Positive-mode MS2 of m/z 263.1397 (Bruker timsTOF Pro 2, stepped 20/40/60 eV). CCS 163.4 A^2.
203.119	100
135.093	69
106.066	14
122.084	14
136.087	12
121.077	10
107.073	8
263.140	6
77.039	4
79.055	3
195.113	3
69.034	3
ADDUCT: [M+H]+
CANDIDATE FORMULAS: C7H18N8OS (0.0 ppm), C14H18N2O3 (+2.6 ppm), C13H23ClO3 (-4.4 ppm), C8H19N6O2P (+6.5 ppm); 13 CHNOPSFCl formulas within 10 ppm
FORMULA: C14H18N2O3
FRAGMENTS: 203.119 C12H15N2O+; 195.113 C10H15N2O2+; 135.093 C8H11N2+; 122.084 C7H10N2+; 121.077 C7H9N2+; 107.073 C7H9N+; 106.066 C7H8N+; 77.039 C6H5+
DIAGNOSTIC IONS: 77.039 = phenyl
SMILES: c1(NC(=O)C2CC2)ccc(C)c(NCC(=O)OC)c1
